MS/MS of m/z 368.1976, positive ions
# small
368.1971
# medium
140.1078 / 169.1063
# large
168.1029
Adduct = [M+H]+
Formula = C21H25N3O3
Fragments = 168.1029 C9H14NO2+, 140.1078 C8H14NO+
Smiles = O=C(CN1CCCCCCC1=O)Nc1cccc(OCc2ccccn2)c1
Instrument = Bruker timsTOF Pro 2
Collision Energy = 20 eV
Ccs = 187.4
